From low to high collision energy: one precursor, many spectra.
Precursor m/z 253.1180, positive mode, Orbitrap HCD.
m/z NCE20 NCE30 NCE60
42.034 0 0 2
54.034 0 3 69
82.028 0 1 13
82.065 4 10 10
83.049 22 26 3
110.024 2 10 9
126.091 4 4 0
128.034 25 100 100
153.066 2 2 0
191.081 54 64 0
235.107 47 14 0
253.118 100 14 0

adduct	[M+H]+
fragments	235.107 C12H15N2O3+, 191.081 C10H11N2O2+, 83.049 C5H7O+, 82.065 C5H8N+, 82.028 C4H4NO+, 54.034 C3H4N+
formula	C12H16N2O4
smiles	Cc1nc(C(=O)N2CCC(CC(=O)O)CC2)co1
